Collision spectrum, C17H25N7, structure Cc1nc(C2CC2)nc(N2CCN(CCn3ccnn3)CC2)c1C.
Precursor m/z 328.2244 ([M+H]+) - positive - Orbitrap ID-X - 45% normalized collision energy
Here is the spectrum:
216.1497,100.0
204.1497,50.3
190.1340,34.3
112.1120,32.7
176.1183,25.3
259.1919,11.1
70.0650,10.1
217.1452,10.0
188.1184,7.0
328.2248,5.9
163.1231,5.4
164.1183,4.7
